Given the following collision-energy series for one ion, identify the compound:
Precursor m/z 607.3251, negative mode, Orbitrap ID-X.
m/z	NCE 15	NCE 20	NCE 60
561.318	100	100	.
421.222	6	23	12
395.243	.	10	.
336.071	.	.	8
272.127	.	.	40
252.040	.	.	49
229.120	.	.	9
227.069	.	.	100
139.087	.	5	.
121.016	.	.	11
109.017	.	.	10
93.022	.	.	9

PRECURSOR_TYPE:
[M+HCOO]-
Q: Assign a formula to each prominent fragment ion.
561.318 C31H41N6O4-; 252.040 C13H6N3O3-
Candidate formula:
C31H42N6O4
Elucidated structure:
c1c(NC(=O)Nc2ccc(NC(=O)c3ccc(OC4CC(C)(C)N(CC)C(C)(C)C4)cn3)cc2)noc1C(C)(C)C
